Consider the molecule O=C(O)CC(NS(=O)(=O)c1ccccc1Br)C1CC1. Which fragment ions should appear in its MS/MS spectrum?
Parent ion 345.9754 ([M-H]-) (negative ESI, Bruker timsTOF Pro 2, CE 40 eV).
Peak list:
m/z         rel_int [%] assignment
===================================
234.9209    3
233.9231    100         C6H5BrNO2S-
169.9598    9
78.9193     33          Br-
77.9677     13
